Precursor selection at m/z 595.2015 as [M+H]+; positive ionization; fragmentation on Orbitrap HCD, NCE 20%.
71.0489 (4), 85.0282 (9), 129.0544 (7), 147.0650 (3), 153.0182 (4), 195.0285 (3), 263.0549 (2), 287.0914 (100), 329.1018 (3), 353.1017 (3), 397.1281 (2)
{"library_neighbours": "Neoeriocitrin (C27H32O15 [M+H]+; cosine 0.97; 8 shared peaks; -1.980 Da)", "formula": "C28H34O14", "class": "Phenylpropanoids and polyketides > Flavonoids", "np_class": "Shikimates and Phenylpropanoids > Flavonoids", "smiles": "COc1ccc(C2CC(=O)c3c(O)cc(OC4OC(CO)C(O)C(O)C4OC4OC(C)C(O)C(O)C4O)cc3O2)cc1", "name": "Poncirin", "main_genus": "Citrus"}
